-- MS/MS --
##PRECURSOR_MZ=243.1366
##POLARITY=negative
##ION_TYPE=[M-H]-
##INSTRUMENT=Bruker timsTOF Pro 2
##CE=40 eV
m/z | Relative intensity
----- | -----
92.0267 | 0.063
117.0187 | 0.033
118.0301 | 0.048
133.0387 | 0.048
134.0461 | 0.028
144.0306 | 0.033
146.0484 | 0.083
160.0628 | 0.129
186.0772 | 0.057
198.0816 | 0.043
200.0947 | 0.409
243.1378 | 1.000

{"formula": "C12H16N6", "smiles": "n1cnc(N2CCC3(CCNC3)C2)c2[nH]cnc12"}
